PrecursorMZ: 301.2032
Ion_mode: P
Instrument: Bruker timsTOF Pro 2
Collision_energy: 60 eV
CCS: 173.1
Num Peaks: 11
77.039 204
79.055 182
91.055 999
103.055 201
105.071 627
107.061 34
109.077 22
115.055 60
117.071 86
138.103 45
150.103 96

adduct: [M+H]+
neutral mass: 300.1950
precursor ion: C17H25N4O+
fragments: 105.071 C8H9+, 103.055 C8H7+, 91.055 C7H7+, 79.055 C6H7+, 77.039 C6H5+
diagnostic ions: 91.055 = benzyl/tropylium, 77.039 = phenyl
formula: C17H24N4O
rdbe: 8
groups: alcohol; secondary amine; aniline nitrogen; benzene ring; pyrimidine
smiles: Cc1cc(CNC(CCO)c2ccccc2)nc(N(C)C)n1
